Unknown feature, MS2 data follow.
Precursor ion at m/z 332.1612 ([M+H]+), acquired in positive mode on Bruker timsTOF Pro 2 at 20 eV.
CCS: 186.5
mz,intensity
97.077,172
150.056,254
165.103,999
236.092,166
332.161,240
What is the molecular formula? C17H21N3O4. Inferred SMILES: COc1cc(C(=O)O)ccc1NC(=O)CC(C)n1nc(C)cc1C. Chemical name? 4-[3-(3,5-dimethyl-1H-pyrazol-1-yl)butanamido]-3-methoxybenzoic acid.
